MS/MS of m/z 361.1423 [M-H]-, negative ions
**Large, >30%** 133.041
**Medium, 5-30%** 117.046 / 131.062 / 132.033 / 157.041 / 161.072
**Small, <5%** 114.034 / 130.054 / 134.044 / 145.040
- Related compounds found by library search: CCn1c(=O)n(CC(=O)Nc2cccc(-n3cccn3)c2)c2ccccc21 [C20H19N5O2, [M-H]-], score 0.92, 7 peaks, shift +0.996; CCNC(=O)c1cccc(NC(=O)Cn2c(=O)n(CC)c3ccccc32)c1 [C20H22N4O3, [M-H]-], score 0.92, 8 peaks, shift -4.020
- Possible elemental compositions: C17H27ClO6 (-0.1 ppm), C19H18N6O2 (+1.2 ppm), C14H19ClN10 (+3.6 ppm), C16H28ClN2O3P (-8.4 ppm), C18H25ClF2O3 (+9.8 ppm); 88 CHNOPSFCl formulas within 10 ppm
- Which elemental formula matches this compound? C19H18N6O2
- Does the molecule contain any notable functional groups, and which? amide; benzene ring; imidazole
- Which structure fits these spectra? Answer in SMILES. n1(-c2cccc(NC(=O)Cn3c(=O)n(CC)c4ccccc43)c2)ccnn1
- MS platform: Bruker timsTOF Pro 2
- CE: 60 eV
- CCS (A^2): 191.8
